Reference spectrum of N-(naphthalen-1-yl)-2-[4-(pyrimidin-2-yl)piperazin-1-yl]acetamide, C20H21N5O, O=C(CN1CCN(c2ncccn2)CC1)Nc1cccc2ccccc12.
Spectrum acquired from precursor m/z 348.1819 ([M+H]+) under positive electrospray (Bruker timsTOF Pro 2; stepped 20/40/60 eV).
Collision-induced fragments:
mz_values = [79.0292,82.0654,96.0563,122.0718,148.0877,162.0909,177.1144,348.1828]
intensity_values = [8,8,7,71,80,8,100,76]
Ion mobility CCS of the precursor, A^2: 187.8
